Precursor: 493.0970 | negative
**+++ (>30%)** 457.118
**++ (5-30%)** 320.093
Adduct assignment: [M+Cl]-
Exact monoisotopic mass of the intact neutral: 458.1278
Possible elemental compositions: C26H19FN2O5 (-0.4 ppm), C16H26O15 (+0.9 ppm), C23H32Cl2OS2 (+1.0 ppm), C21H22F4N2O3S (-2.5 ppm), C24H27ClN2OS2 (+4.9 ppm); 170 CHNOPSFCl formulas within 5 ppm
Formula: C26H19FN2O5
Product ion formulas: 320.093 C19H14NO4-
Calc. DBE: 18
Structure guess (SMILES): O=C(Cn1cc(C(=O)c2ccccc2)c(=O)c2cc3c(cc21)OCCO3)Nc1ccc(F)cc1
Instrument: Orbitrap ID-X
CE: NCE 20%
